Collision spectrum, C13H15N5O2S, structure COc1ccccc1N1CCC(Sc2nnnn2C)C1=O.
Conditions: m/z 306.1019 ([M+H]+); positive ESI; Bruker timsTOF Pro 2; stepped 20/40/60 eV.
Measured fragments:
Mz:77.0390; I:33; label:C6H5+
Mz:79.0546; I:12; label:C6H7+
Mz:106.0656; I:9; label:C7H8N+
Mz:107.0498; I:23; label:C7H7O+
Mz:120.0451; I:31; label:C7H6NO+
Mz:121.0528; I:34
Mz:130.0659; I:8; label:C9H8N+
Mz:134.0608; I:77; label:C8H8NO+
Mz:136.0765; I:64; label:C8H10NO+
Mz:145.0529; I:10; label:C4H9N4S+
Mz:146.0607; I:56; label:C9H8NO+
Mz:160.0764; I:31; label:C10H10NO+
Mz:161.0838; I:23
Mz:194.0641; I:100; label:C10H12NOS+
Mz:222.0589; I:63; label:C11H12NO2S+
Mz:306.1018; I:17; label:C13H16N5O2S+
